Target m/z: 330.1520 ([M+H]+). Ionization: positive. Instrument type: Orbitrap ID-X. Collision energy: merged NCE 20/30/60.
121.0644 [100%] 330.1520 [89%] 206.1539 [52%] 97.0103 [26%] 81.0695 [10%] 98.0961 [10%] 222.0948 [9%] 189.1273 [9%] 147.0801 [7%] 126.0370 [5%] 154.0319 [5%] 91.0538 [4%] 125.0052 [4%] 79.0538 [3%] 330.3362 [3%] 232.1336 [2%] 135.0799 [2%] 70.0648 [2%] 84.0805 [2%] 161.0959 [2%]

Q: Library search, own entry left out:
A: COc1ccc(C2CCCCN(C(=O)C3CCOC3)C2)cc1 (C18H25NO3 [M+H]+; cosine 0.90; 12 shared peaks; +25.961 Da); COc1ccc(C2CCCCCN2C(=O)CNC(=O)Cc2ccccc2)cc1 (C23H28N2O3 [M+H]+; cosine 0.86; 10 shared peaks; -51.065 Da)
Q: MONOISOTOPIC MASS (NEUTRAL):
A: 329.1449
Q: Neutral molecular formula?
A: C19H23NO2S
Q: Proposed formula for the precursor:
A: C19H24NO2S+
Q: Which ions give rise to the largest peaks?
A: 206.1539 C13H20NO+, 121.0644 C8H9O+, 97.0103 C5H5S+
Q: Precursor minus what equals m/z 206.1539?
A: C6H4OS
Q: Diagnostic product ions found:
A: 91.0538 = benzyl/tropylium
Q: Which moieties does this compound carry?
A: amide, methoxy, benzene ring, thiophene
Q: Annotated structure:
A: N1(C(=O)Cc2ccsc2)CCCCC(c2ccc(OC)cc2)C1
